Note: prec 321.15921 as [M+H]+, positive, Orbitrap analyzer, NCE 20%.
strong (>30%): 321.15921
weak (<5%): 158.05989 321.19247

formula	C20H20N2O2
smiles	CCCc1ccc(C(=O)NCc2ccc(-c3ccoc3)nc2)cc1
